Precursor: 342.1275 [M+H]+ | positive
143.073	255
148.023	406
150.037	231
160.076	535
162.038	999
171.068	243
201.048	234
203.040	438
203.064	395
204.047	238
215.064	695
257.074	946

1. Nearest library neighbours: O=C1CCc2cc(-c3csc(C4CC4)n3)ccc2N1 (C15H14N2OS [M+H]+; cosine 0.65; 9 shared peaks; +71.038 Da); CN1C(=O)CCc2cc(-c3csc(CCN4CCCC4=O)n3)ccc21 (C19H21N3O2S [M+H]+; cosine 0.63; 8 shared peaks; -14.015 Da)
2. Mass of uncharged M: 341.1198
3. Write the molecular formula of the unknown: C18H19N3O2S
4. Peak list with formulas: 257.074 C14H13N2OS+, 215.064 C12H11N2S+, 203.064 C11H11N2S+, 201.048 C11H9N2S+, 150.037 C8H8NS+, 148.023 C8H6NS+
5. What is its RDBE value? 11
6. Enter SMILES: O=C1CCc2cc(-c3csc(CCN4CCCC4=O)n3)ccc2N1
7. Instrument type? Bruker timsTOF Pro 2
8. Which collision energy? 60 eV
9. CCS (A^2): 185.3
